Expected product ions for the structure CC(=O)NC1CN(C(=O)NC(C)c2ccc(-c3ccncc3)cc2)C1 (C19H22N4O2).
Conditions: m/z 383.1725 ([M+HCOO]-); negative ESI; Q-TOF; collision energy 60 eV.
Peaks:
84.0453 100
113.0706 15
154.0668 65
167.0358 7
207.0794 10
CCS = 199.6
